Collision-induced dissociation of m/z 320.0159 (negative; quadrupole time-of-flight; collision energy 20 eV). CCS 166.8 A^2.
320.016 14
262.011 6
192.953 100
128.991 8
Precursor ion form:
[M-H]-
Possible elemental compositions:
C12H13ClFNO4S (-1.9 ppm), C12H11Cl2F2N3O (-4.8 ppm), C7H11Cl2F2N5O3 (+7.7 ppm), C11H16NO4PS2 (-8.3 ppm), C9H12Cl2F3N3O2 (-8.4 ppm); 86 CHNOPSFCl formulas within 10 ppm
Top-ranked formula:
C12H13ClFNO4S
Unsaturation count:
6
Any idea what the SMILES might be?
O=C(O)CN(CC1CC1)S(=O)(=O)c1ccc(F)c(Cl)c1
